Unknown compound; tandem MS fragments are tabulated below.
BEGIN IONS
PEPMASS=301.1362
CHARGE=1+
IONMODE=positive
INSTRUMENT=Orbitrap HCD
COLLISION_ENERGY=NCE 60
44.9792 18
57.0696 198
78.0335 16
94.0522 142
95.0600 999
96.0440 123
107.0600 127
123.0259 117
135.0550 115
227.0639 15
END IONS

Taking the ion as [M+H]+, the neutral mass is 301.1362 - 1.0073 = 300.1289 Da.
Note: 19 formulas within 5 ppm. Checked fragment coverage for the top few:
C14H18F2N2O3 +1.2 ppm, 92%
C9H16N8O4 -1.8 ppm, 93%
C17H20N2OS -2.4 ppm, 100%
C10H17FN8S +2.8 ppm, 87%
Fragment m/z 123.0259 (C7H7S+) is derivable from C17H20N2OS only; C9H16N8O4 lacks the atoms for it.
Most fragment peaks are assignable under C17H20N2OS, so it is kept (-2.4 ppm, RDBE 9).
MS2 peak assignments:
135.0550 C7H7N2O+, loss of C10H14S
123.0259 C7H7S+, loss of C10H14N2O
107.0600 C6H7N2+, loss of C11H14OS
95.0600 C5H7N2+, loss of C12H14OS
94.0522 C5H6N2+, loss of C12H15OS
57.0696 C4H9+, loss of C13H12N2OS; butyl cation
Substructure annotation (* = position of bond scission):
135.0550 *CC(=O)Nc1ccccn1
123.0259 *CSc1ccc(*)cc1
95.0600 *Nc1ccccn1
94.0522 *Nc1ccccn1
Our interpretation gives 2-[(4-tert-butylphenyl)sulfanyl]-N-(pyridin-2-yl)acetamide (C17H20N2OS): CC(C)(C)c1ccc(SCC(=O)Nc2ccccn2)cc1
